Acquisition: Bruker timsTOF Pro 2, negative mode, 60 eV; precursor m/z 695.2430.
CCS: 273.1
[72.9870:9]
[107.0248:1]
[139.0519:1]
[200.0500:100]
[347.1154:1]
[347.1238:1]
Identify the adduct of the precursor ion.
[2M-H]-
Monoisotopic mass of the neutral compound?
348.1256
Provide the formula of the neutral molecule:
C16H20N4O3S
Parent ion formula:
C32H39N8O6S2-
Annotated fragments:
200.0500 C7H10N3O2S-
Assigned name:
methyl 4-(5-{[(1-phenylethyl)carbamoyl]amino}-1,3,4-thiadiazol-2-yl)butanoate
Proposed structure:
COC(=O)CCCc1nnc(NC(=O)NC(C)c2ccccc2)s1
